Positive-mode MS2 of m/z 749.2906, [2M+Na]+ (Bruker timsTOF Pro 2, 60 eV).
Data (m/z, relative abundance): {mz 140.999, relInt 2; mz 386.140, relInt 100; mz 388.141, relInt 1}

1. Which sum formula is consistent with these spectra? C19H25NO4S
2. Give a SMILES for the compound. CCCN(C(=O)Cc1coc2c(C)c(C)ccc12)C1CCS(=O)(=O)C1
